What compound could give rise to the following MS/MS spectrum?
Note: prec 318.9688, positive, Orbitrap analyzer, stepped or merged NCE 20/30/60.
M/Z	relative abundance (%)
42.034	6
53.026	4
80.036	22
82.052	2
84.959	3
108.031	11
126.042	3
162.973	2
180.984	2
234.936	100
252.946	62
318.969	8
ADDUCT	[M+H]+
NEUTRAL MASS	317.9614
PRECURSOR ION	C8H8IN4O2+
FRAGMENTS	234.936 C5H4IN2O+; 108.031 C5H4N2O+; 80.036 C4H4N2+
FORMULA	C8H7IN4O2
RDBE	7
GROUPS	amide, pyrazole
SMILES	Cn1cc(I)c(C(=O)Nc2ccon2)n1
